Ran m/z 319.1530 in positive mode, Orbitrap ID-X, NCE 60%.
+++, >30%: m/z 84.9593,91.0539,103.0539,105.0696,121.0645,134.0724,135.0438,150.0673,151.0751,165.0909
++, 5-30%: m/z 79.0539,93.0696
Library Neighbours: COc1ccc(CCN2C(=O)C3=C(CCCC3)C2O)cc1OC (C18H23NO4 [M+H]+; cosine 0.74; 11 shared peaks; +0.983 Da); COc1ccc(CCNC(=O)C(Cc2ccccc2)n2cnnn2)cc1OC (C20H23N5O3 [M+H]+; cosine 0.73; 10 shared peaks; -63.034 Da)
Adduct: [M+H]+
Formula: C18H22O5
Fragments: 151.0751 C9H11O2+, 150.0673 C9H10O2+, 105.0696 C8H9+, 103.0539 C8H7+, 91.0539 C7H7+
Class: Stilbenes
Np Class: Shikimates and Phenylpropanoids / Stilbenoids
Smiles: COc1ccc(CCc2cc(OC)c(O)c(OC)c2)cc1OC
Name: Chrysotoxine
